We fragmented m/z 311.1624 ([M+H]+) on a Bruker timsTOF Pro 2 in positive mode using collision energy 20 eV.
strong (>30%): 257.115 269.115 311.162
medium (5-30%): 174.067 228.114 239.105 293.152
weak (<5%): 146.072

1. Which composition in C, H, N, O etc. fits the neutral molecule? C16H18N6O
2. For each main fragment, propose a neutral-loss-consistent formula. 269.115 C13H13N6O+; 257.115 C12H13N6O+; 239.105 C12H11N6+
3. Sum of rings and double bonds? 11
4. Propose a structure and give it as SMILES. Cc1cc(C(=O)Nc2ccnn2CC2CC2)c2cnn(C)c2n1
